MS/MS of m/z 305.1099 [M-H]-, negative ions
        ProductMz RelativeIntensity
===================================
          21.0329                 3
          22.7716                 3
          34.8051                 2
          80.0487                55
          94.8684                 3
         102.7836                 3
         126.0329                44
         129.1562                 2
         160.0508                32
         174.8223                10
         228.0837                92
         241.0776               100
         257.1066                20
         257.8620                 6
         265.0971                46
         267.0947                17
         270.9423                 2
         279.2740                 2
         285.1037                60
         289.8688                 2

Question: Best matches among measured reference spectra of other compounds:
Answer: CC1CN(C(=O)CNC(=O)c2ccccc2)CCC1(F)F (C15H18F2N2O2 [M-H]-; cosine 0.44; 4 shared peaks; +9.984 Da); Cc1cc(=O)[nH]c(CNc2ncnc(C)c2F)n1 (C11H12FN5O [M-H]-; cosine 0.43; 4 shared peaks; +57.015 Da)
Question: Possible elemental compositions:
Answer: C13H23ClN2O2S (+1.0 ppm), C16H16F2N2O2 (-2.6 ppm), C14H24ClO3P (+6.6 ppm), C11H22ClF3N2S (+9.0 ppm); 40 CHNOPSFCl formulas within 10 ppm
Question: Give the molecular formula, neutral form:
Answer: C16H16F2N2O2
Question: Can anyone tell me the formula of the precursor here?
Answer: C16H15F2N2O2-
Question: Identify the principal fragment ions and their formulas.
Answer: 285.1037 C16H14FN2O2-, 265.0971 C16H13N2O2-, 257.1066 C15H14FN2O-, 241.0776 C14H10FN2O-, 228.0837 C11H12F2NO2-, 80.0487 C5H6N-
Question: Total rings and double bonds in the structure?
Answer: 9
Question: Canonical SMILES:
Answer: Cc1cc[nH]c1C(=O)N1CC(O)CC1c1cc(F)ccc1F
Question: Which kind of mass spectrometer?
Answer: Bruker timsTOF Pro 2
Question: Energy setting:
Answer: 20/40/60 eV combined
Question: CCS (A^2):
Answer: 173.2
